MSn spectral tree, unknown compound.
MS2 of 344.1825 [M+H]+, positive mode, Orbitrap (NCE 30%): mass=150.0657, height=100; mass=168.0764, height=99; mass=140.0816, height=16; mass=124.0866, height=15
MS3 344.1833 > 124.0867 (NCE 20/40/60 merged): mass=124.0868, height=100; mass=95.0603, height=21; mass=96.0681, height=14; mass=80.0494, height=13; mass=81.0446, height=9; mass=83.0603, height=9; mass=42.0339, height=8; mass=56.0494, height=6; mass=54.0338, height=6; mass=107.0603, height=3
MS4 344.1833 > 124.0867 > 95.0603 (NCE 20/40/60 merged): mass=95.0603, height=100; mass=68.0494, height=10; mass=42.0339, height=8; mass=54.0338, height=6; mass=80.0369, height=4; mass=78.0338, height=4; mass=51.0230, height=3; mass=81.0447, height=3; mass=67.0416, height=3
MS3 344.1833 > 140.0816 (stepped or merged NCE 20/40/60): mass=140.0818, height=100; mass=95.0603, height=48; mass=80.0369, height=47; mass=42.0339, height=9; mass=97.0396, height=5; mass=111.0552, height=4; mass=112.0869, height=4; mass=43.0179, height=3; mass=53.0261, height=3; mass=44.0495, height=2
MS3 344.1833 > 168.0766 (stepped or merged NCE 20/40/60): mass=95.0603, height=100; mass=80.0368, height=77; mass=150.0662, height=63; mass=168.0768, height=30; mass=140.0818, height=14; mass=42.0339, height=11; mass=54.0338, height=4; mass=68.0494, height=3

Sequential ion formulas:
C16H22N7O2+ -(C10H12N4O2)-> C6H10N3+ -(CH3N)-> C5H7N2+
C16H22N7O2+ -(C10H12N4O)-> C6H10N3O+
Formula: C16H21N7O2
Smiles: Cc1cc(N2CCC(NC(=O)c3cnc(N(C)C)cn3)C2=O)n(C)n1
Name: N-[1-(1,3-dimethyl-1H-pyrazol-5-yl)-2-oxopyrrolidin-3-yl]-5-(dimethylamino)pyrazine-2-carboxamide
